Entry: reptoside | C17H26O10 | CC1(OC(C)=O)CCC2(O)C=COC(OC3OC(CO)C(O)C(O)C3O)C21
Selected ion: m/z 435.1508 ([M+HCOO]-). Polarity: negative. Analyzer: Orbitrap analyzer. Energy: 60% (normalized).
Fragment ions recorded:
44.998 100 CHO2-
59.014 14 C2H3O2-
123.045 4 C7H7O2-
